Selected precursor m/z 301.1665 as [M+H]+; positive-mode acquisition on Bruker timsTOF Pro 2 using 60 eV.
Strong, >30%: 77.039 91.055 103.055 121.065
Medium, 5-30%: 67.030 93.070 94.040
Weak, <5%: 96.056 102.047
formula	C16H20N4O2
smiles	CC(C)Oc1ccc(CCNC(=O)c2nccnc2N)cc1
